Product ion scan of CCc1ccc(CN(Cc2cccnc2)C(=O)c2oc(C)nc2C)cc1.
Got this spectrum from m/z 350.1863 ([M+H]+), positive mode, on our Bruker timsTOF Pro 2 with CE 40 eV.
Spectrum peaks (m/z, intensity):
ABUNDANT [30-100%]: 94.065 [C6H8N+] / 119.086 [C9H11+]
LESS ABUNDANT [5-30%]: 120.083 / 91.055 [C7H7+] / 107.061 [C6H7N2+] / 93.057 [C6H7N+] / 124.040 [C6H6NO2+] / 135.056 [C7H7N2O+] / 148.076 / 96.045 [C5H6NO+] / 189.102 / 117.070 [C9H9+]
CCS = 189.2
